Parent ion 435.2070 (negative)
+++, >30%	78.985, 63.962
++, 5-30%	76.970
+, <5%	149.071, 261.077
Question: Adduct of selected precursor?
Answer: [M-H]-
Question: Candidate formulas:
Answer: C24H29ClN6 (+0.1 ppm), C21H32N4O4S (-0.3 ppm), C19H34FN2O6P (+1.0 ppm), C18H36ClF3N2O2S (+1.1 ppm), C20H36O8S (+2.7 ppm); 67 CHNOPSFCl formulas within 5 ppm
Question: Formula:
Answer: C21H32N4O4S
Question: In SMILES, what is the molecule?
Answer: Cc1ccc(C(=O)N2CCN(CC(=O)N3CCCCCC3)CC2)cc1NS(C)(=O)=O
Question: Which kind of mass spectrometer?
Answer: Orbitrap ID-X
Question: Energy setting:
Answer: NCE 60%
